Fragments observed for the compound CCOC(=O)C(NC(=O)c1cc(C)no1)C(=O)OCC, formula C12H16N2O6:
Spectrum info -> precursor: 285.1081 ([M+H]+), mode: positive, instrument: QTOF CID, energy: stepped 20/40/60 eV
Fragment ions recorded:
82.029 25
110.024 100
156.068 2
183.040 4
211.072 86
212.082 3
213.077 5
CCS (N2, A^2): 159.3
